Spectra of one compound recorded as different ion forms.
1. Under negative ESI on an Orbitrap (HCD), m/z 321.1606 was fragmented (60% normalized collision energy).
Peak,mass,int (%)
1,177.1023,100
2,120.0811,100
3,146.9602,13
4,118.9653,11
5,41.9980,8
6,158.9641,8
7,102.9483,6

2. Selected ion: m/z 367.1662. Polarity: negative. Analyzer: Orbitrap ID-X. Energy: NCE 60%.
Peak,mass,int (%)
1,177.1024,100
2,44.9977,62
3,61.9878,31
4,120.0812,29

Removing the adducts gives 322.1679 from 321.1606 as [M-H]-; 322.1680 from 367.1662 as [M+HCOO]-.
{"formula": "C20H22N2O2", "fragments": "from the [M+HCOO]- precursor, 120.0812 C8H10N-", "smiles": "Cc1ccc(NC(=O)CN2CC(c3ccccc3)CC2=O)cc1C"}
